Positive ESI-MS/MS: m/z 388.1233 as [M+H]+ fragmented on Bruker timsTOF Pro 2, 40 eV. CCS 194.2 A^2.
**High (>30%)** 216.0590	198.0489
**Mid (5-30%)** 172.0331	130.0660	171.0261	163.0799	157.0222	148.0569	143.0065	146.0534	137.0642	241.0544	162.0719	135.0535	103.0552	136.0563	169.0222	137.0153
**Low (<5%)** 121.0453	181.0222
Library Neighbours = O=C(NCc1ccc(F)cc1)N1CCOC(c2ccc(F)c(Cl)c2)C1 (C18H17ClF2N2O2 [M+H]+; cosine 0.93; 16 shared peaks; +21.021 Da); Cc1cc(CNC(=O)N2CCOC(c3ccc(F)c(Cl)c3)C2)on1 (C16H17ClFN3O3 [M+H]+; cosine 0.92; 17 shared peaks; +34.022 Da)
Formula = C20H19ClFN3O2
Fragments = 216.0590 C10H12ClFNO+, 198.0489 C10H10ClFN+, 172.0331 C8H8ClFN+, 163.0799 C10H10FN+, 157.0222 C8H7ClF+, 148.0569 C9H7FN+, 146.0534 C10H7F+, 143.0065 C7H5ClF+
Rdbe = 12
Smiles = c1(C#N)cccc(C(C)NC(=O)N2CCOC(c3ccc(F)c(Cl)c3)C2)c1
